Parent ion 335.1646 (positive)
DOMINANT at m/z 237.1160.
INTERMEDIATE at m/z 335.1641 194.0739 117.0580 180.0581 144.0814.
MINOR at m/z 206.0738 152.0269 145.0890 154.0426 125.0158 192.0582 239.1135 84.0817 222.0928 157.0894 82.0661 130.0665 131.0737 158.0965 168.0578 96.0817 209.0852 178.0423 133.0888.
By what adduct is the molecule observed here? [M+H]+
Formula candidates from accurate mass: C10H25F2N4O4P (-2.5 ppm), C17H23ClN4O (+3.8 ppm), C11H24F2N2O7 (+6.5 ppm), C12H23ClF4N4 (+7.7 ppm), C14H23FN2O6 (+9.9 ppm); 46 CHNOPSFCl formulas within 10 ppm
Candidate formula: C17H23ClN4O
Parent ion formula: C17H24ClN4O+
functional_groups: tertiary amine; aniline nitrogen; benzene ring; aryl chloride
Structure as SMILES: CCc1nnc(CN2CCCN(c3cccc(Cl)c3C)CC2)o1
Instrument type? Bruker timsTOF Pro 2
Energy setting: 20/40/60 eV combined
